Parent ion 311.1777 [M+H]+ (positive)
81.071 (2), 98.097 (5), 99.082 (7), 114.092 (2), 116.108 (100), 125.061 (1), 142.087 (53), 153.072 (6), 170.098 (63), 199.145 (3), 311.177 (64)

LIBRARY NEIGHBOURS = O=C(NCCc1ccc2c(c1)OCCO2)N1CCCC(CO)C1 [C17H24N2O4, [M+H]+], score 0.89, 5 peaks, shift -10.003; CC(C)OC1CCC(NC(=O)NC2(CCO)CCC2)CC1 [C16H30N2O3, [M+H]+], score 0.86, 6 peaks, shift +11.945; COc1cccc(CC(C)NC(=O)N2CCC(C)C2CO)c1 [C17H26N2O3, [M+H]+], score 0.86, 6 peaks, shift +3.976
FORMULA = C16H23FN2O3
FRAGMENTS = 170.098 C9H13FNO+, 153.072 C9H10FO+, 142.087 C7H12NO2+, 116.108 C6H14NO+, 99.082 C6H11O+
RDBE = 6
GROUPS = alcohol; urea; benzene ring; pyrrolidine; aryl fluoride
NAME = N-[1-(4-fluorophenoxy)propan-2-yl]-2-(hydroxymethyl)-3-methylpyrrolidine-1-carboxamide
SMILES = CC(COc1ccc(F)cc1)NC(=O)N1CCC(C)C1CO
INSTRUMENT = Bruker timsTOF Pro 2
COLLISION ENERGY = 20 eV
CCS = 175.8
